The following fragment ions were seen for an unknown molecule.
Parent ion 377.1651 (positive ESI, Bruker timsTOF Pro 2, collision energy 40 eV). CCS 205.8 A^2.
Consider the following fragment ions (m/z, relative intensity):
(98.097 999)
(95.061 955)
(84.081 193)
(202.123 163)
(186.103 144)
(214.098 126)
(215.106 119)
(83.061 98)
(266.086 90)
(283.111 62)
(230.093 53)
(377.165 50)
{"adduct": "[M+H]+", "formula": "C18H24N4O3S", "smiles": "Cc1n[nH]cc1CNC(=O)c1ccc(S(=O)(=O)N2CCC(C)CC2)cc1"}
